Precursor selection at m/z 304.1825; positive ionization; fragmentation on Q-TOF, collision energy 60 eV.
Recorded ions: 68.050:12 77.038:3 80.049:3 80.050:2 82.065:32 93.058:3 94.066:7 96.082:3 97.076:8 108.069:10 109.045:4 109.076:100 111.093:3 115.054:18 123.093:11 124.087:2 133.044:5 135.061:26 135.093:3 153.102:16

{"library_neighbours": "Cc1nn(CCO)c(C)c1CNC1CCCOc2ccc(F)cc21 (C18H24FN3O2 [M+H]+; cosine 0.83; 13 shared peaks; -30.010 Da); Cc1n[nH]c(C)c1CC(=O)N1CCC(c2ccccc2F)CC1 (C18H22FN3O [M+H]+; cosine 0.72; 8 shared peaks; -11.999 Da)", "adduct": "[M+H]+", "neutral_mass": "303.1747", "candidate_formulas": "C17H22FN3O (+1.8 ppm), C7H20F3N9O (+3.1 ppm), C17H25N3S (-5.6 ppm), C10H19F2N9 (+6.8 ppm); 16 CHNOPSFCl formulas within 10 ppm", "formula": "C17H22FN3O", "diagnostic_ions": "109.045 = fluorobenzyl; 77.038 = phenyl", "rdbe": "8", "groups": "alcohol; secondary amine; benzene ring; pyrazole; aryl fluoride", "name": "2-(4-{[(4-fluoro-2,3-dihydro-1H-inden-1-yl)amino]methyl}-3,5-dimethyl-1H-pyrazol-1-yl)ethan-1-ol", "smiles": "Cc1nn(CCO)c(C)c1CNC1CCc2c(F)cccc21"}
